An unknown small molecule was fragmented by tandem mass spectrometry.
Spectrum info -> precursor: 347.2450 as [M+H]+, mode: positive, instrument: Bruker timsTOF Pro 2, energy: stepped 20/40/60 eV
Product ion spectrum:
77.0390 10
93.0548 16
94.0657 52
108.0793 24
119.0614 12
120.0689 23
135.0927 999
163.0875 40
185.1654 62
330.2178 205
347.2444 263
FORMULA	C19H30N4O2
SMILES	O=C(N)CN(CCC1CCCCC1)C(=O)C1CCCc2nn(C)cc21
